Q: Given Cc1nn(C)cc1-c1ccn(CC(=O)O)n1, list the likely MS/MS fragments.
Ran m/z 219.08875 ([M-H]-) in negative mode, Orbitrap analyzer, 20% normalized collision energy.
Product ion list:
strong (>30%): 175.09830 [C9H11N4-] 173.08255 [C9H9N4-] 132.05623 [C7H6N3-]
medium (5-30%): 219.08812 [C10H11N4O2-] 161.08261 [C8H9N4-] 160.07478 [C8H8N4-] 134.07187 120.05628 119.04844 105.04537
weak (<5%): 217.07250 117.03298
